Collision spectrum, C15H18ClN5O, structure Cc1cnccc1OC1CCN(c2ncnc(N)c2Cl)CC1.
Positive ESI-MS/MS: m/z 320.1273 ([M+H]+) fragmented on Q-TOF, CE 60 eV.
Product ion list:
dominant:
157.028 [C5H6ClN4+]
intermediate:
100.990, 110.060 [C6H8NO+], 147.067 [C7H7N4+], 183.044 [C7H8ClN4+]
minor:
82.067 [C5H8N+], 115.006 [C4H4ClN2+], 120.057, 128.001 [C4H3ClN3+], 130.017 [C4H5ClN3+], 156.033 [C6H7ClN3+]
